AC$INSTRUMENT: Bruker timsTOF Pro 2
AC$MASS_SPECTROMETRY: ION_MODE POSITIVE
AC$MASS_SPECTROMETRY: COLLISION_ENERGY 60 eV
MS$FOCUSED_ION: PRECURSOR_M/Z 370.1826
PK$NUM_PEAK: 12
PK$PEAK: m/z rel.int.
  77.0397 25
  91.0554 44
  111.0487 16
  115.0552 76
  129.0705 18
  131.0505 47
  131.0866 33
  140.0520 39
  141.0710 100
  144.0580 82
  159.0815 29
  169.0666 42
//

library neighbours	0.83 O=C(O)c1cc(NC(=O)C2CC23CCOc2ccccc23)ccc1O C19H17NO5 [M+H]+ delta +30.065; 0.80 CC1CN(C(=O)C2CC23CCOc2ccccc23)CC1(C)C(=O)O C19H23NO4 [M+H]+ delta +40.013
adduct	[M+H]+
formula	C22H24FNO3
precursor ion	C22H25FNO3+
smiles	C1CC2(CC2C(=O)N(c2ccc(OC)c(F)c2)C(C)C)c2ccccc2O1
